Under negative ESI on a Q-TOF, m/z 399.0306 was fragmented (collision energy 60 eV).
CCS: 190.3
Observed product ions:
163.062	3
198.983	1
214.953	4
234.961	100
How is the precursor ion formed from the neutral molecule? [M-H]-. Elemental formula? C16H12ClF3N4OS. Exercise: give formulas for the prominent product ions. 234.961 C9H3ClF3S-, 214.953 C9H2ClF2S-, 163.062 C7H7N4O-. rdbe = 11. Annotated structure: O=C(NC1CCc2[nH]nnc2C1)c1sc2cc(C(F)(F)F)ccc2c1Cl. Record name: 3-chloro-N-(4,5,6,7-tetrahydro-1H-1,2,3-benzotriazol-5-yl)-6-(trifluoromethyl)-1-benzothiophene-2-carboxamide.
